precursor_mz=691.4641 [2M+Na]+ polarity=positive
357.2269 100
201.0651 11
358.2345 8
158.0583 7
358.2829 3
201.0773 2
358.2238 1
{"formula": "C18H30N4O2", "precursor_ion": "C36H60N8NaO4+", "fragments": "357.2269 C18H30N4NaO2+, 201.0651 C11H9N2O2+, 158.0583 C8H9NNaO+", "rdbe": "6", "groups": "tertiary amine; urea; pyridine; piperidine", "smiles": "CCN(CC)C1CCN(C(=O)NCc2c(C)cc(C)[nH]c2=O)CC1", "instrument": "Bruker timsTOF Pro 2", "collision_energy": "20/40/60 eV combined", "ccs": "269.5"}
